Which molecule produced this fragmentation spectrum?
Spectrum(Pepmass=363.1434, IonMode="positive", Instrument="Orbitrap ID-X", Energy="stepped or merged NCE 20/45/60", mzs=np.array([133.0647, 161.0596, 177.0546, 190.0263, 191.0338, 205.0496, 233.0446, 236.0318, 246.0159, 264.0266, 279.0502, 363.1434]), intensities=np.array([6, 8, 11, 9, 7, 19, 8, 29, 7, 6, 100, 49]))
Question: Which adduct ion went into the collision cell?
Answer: [M+H]+
Question: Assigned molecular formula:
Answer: C19H22O7
Question: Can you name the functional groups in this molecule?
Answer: ester, phenol, methoxy, benzene ring
Question: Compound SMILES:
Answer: CCCCCCOC(=O)c1cc(=O)c(O)c2c(O)c(O)c(OC)cc2c1
Question: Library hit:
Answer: CU-CPT22
